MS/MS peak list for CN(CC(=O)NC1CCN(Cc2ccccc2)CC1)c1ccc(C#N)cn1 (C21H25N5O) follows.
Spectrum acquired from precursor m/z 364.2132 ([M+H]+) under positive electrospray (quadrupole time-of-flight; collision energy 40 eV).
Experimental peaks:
# m/z | height (%)
91.054 | 29.9
146.072 | 100.0
174.067 | 8.7
174.128 | 3.5
Ion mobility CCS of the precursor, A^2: 190.2
